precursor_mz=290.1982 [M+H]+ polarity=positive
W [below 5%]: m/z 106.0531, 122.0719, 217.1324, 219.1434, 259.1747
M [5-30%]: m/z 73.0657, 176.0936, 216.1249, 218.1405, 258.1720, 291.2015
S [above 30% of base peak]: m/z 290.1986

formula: C15H23N5O
rdbe: 7
smiles: COC(C)Cn1c(-c2cccn2C)nnc1N1CCCC1
instrument: Bruker timsTOF Pro 2
collision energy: 20/40/60 eV combined
ccs: 166.3
